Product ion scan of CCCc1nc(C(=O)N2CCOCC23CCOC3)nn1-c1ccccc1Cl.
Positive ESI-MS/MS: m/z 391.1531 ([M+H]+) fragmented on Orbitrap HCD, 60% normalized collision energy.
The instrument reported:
151.006 100
83.049 87
266.069 85
55.054 43
247.075 33
139.006 23
179.001 13
149.023 12
123.000 11
99.000 10
126.091 6
56.049 6
82.065 5
70.065 4
126.010 3
266.036 3
